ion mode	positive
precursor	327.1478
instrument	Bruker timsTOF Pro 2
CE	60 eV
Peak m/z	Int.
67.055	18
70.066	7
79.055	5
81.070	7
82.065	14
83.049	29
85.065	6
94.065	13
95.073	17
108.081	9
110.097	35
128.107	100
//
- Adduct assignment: [M+H]+
- Deduce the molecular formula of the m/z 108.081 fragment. C7H10N+
- MolecularFormula: C16H23ClN2O3
- Compute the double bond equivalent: 6
- Molecular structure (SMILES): COc1cc(Cl)c(C)cc1NC(=O)CN1CCC(CO)CC1
